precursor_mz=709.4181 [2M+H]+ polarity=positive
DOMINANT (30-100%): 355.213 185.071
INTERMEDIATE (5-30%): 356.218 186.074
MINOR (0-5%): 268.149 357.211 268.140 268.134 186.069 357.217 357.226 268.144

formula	C20H26N4O2
groups	amide, tertiary amine, benzene ring, morpholine, pyrrolidine, pyrazole
smiles	c1ccccc1-c1nn(C)cc1C(=O)N1CCC(N2CCOCC2)C1C
instrument	Bruker timsTOF Pro 2
collision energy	40 eV
ccs	275.0
